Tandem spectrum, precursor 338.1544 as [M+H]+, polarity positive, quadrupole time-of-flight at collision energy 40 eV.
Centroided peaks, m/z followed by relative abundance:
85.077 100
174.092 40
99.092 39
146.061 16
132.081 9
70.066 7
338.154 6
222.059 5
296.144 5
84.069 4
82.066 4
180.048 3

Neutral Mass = 337.1460
Precursor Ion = C16H24N3O3S+
Neutral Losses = C2H2O (ketene) to 296.144
Formula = C16H23N3O3S
Groups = amide, secondary amine, sulfonamide, benzene ring, piperazine
Smiles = CC(=O)N1CCCc2ccc(S(=O)(=O)N3CCNCC3C)cc21
